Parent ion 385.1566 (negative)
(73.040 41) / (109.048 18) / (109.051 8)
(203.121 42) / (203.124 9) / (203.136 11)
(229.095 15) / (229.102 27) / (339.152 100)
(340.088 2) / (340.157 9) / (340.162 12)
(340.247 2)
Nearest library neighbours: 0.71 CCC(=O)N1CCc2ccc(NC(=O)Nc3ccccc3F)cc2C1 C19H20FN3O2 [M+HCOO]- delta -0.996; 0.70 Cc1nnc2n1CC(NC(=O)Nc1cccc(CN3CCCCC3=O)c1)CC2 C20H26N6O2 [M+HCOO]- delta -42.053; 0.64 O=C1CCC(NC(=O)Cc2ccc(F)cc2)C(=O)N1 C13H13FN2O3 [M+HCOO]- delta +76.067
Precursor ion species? [M+HCOO]-
What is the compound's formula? C20H21FN2O2
Precursor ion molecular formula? C21H22FN2O4-
Fragment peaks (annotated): 340.162 C20H21FN2O2-, 339.152 C20H20FN2O2-, 73.040 C2H5N2O-
Annotated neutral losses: CH2O2 (formic acid from the adduct) to 339.152
Rings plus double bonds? 11
Resolved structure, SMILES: O=C(Cc1cccc(F)c1)NCC(=O)NC1CCCc2ccccc21
Which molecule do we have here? 2-(3-fluorophenyl)-N-{[(1,2,3,4-tetrahydronaphthalen-1-yl)carbamoyl]methyl}acetamide
Instrument: Bruker timsTOF Pro 2
CE: 20/40/60 eV combined
Collision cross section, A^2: 188.4
